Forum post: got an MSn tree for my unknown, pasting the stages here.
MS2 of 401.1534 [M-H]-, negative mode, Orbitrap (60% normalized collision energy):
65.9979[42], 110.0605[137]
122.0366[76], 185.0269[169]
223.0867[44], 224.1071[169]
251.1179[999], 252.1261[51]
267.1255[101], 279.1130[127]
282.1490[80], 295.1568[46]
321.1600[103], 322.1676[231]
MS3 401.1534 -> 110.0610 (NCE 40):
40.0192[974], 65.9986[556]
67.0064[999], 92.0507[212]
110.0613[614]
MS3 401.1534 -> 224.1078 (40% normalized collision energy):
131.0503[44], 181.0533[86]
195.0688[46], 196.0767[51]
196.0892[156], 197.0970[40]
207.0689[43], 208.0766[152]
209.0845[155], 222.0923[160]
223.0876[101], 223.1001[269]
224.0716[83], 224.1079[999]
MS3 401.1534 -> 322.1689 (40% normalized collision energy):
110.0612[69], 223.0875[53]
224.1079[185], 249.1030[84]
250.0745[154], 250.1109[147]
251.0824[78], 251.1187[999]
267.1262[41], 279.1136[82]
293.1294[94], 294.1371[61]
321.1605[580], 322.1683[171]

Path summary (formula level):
C21H25N2O4S- -(C15H17NO3S)-> C6H8NO-
1. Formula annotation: C21H26N2O4S
2. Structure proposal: COc1ccc(S(=O)(=O)Nc2ccc3c(c2)CCCN3C(=O)C(C)C)cc1C
